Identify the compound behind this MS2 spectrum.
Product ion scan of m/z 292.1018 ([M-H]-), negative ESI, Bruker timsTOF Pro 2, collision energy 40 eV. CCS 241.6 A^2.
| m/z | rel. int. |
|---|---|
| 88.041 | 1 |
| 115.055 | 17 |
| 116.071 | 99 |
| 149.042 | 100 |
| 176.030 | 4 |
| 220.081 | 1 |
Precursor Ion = C15H18NO3S-
Formula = C15H19NO3S
Rdbe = 7
Groups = carboxylic acid; amide; thioether; benzene ring
Smiles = CCN(CCC(=O)O)C(=O)C1SCCc2ccccc21
